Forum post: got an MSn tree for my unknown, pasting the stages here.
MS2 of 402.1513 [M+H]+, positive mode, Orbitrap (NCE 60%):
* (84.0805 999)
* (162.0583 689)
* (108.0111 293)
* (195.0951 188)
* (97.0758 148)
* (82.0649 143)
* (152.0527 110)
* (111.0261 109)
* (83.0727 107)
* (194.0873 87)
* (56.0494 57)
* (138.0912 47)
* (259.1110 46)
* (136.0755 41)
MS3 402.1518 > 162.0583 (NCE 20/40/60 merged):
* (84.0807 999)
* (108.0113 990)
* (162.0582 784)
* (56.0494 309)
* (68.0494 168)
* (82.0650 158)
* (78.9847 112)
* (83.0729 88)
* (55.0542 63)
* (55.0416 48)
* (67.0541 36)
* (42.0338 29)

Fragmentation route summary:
C17H28N3O4S2+ -(C11H16N2O2S)-> C6H12NO2S+
formula: C17H27N3O4S2
smiles: CS(=O)(=O)N1CCC(C(=O)N2CCN(CC(O)c3cccs3)CC2)CC1
